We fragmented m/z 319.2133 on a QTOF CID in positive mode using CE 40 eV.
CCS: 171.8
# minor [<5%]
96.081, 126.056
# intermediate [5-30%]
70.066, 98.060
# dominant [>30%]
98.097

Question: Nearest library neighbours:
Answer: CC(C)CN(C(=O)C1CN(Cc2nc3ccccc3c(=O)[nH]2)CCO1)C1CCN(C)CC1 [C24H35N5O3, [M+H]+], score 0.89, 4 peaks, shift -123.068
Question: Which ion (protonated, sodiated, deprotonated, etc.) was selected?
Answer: [M+H]+
Question: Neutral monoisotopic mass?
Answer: 318.2056
Question: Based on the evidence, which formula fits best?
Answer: C17H26N4O2
Question: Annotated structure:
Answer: CN1CCCC(N2CCN(C(=O)c3ocnc3C3CC3)CC2)C1
